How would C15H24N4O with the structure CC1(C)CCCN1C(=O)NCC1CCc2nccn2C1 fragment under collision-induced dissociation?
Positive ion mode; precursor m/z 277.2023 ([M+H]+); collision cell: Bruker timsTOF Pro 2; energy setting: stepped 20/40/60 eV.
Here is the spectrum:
high (>30%) | 277.2040 [C15H25N4O+]	178.0987 [C9H12N3O+]
mid (5-30%) | 122.0841 [C7H10N2+]	121.0766 [C7H9N2+]
low (<5%) | 135.0925 [C8H11N2+]	82.0531 [C4H6N2+]	81.0451 [C4H5N2+]
